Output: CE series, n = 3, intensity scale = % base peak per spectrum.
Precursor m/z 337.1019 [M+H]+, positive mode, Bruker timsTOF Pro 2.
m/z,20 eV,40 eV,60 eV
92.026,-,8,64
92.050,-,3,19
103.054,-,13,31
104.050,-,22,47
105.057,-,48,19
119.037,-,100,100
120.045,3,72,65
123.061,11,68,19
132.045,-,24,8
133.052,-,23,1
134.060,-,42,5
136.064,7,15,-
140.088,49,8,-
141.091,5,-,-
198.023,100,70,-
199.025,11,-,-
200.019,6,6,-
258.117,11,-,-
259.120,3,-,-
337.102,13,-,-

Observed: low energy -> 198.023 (C8H8NO3S+) base peak; high energy -> 119.037 (C7H5NO+) base peak.
{"formula": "C16H17FN2O3S", "smiles": "CS(=O)(=O)Nc1ccccc1C(=O)NCCc1cccc(F)c1"}
